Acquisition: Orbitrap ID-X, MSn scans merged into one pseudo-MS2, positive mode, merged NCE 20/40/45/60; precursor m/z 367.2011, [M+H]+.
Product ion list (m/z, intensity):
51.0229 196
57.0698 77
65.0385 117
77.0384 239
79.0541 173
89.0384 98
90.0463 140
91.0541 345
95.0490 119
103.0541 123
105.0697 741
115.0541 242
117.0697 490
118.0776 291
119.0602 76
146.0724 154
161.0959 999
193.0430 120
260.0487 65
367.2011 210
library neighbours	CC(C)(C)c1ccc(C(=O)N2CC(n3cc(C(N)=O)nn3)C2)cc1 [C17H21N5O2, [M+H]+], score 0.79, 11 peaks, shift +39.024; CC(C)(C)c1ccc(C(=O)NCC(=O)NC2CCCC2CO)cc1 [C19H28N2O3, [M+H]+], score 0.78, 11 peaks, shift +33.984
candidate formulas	C22H26N2O3 (-1.4 ppm), C15H26N8OS (-3.3 ppm), C22H29ClF2 (+3.4 ppm); 25 CHNOPSFCl formulas within 5 ppm
formula	C22H26N2O3
fragments	161.0959 C11H13O+, 118.0776 C9H10+, 117.0697 C9H9+, 115.0541 C9H7+, 91.0541 C7H7+, 79.0541 C6H7+, 77.0384 C6H5+, 51.0229 C4H3+
diagnostic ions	77.0384 = phenyl, 57.0698 = butyl cation
smiles	COc1ccc(NC(=O)c2ccc(C(C)(C)C)cc2)cc1N1CCCC1=O
